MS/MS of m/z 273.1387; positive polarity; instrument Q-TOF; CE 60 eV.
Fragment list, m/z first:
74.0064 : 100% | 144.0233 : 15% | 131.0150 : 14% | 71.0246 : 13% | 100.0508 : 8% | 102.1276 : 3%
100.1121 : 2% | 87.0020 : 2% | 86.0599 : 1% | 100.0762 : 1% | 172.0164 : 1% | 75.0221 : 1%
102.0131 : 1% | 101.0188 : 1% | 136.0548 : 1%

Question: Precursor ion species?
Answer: [M+H]+
Question: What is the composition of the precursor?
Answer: C11H21N4O2S+
Question: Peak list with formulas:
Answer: 144.0233 C4H6N3OS+, 100.0508 C3H6N3O+
Question: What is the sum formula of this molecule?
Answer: C11H20N4O2S
Question: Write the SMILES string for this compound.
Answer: CC(C)N(C(=O)CSc1n[nH]c(=O)n1C)C(C)C
Question: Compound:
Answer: 2-[(4-methyl-5-oxo-4,5-dihydro-1H-1,2,4-triazol-3-yl)sulfanyl]-N,N-bis(propan-2-yl)acetamide
